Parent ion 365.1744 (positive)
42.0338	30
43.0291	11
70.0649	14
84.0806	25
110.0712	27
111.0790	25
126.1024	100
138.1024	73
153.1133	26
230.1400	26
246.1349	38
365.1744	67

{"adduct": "[M+H]+", "formula": "C16H24N6O2S", "fragments": "138.1024 C7H12N3+; 126.1024 C6H12N3+; 42.0338 C2H4N+", "smiles": "CC(C)c1nnc(CNc2ccc(S(=O)(=O)N3CCCC3)cn2)n1C", "instrument": "Orbitrap ID-X, MSn scans merged into one pseudo-MS2", "collision_energy": "NCE 20/30/40/45/60 merged"}
